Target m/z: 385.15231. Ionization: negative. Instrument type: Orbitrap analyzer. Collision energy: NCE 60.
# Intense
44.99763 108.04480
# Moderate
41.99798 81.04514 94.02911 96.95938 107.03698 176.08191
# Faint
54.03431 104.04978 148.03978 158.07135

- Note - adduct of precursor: [M+HCOO]-
- Possible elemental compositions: C11H20N10OS (-0.4 ppm), C17H28Cl2F2 (+1.5 ppm), C18H20N4O3 (+1.7 ppm); 23 CHNOPSFCl formulas within 5 ppm
- State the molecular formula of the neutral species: C18H20N4O3
- MS2 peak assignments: 108.04480 C6H6NO-, 81.04514 C4H5N2-, 41.99798 CNO-
- Which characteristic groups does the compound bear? urea; benzene ring; furan; pyrazole
- Structure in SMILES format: CCOc1ccccc1NC(=O)NCc1ccc(-c2ccnn2C)o1
